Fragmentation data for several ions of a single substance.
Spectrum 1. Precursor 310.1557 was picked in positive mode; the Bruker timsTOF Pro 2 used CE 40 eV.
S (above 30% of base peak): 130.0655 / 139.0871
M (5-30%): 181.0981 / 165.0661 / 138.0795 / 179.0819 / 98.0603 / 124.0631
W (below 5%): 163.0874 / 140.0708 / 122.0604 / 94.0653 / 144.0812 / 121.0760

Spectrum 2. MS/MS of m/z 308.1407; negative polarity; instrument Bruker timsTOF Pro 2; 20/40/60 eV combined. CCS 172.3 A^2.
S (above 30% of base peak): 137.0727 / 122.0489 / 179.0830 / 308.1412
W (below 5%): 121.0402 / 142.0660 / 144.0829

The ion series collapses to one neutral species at 309.1484 from 310.1557 as [M+H]+; 309.1480 from 308.1407 as [M-H]-.
{"formula": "C18H19N3O2", "fragments": "from the [M+H]+ precursor, 181.0981 C9H13N2O2+; 165.0661 C8H9N2O2+; 139.0871 C7H11N2O+; 138.0795 C7H10N2O+; 130.0655 C9H8N+", "smiles": "Cc1cc(=O)n(C)cc1NC(=O)CCc1c[nH]c2ccccc12"}
